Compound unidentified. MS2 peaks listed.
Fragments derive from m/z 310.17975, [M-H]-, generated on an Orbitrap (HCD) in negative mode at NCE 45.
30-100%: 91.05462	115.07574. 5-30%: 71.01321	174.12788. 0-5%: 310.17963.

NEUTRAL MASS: 311.1885
FORMULA: C20H25NO2
RDBE: 9
GROUPS: carboxylic acid; tertiary amine; benzene ring
SMILES: CC(C)CC(C(=O)O)N(Cc1ccccc1)Cc1ccccc1
NAME: N,N-dibenzylleucine
